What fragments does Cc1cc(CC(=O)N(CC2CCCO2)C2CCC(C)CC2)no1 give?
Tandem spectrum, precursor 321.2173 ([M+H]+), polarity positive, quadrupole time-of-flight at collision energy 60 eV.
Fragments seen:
  [65.0392]=3 (C5H5+)
  [67.0546]=19 (C5H7+)
  [82.0288]=7 (C4H4NO+)
  [84.0810]=15 (C5H10N+)
  [85.0653]=32 (C5H9O+)
  [96.0446]=100 (C5H6NO+)
  [102.0920]=7 (C5H12NO+)
  [123.0557]=5 (C6H7N2O+)
  [124.0396]=97 (C6H6NO2+)
  [141.0668]=2 (C6H9N2O2+)
CCS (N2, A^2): 177.3
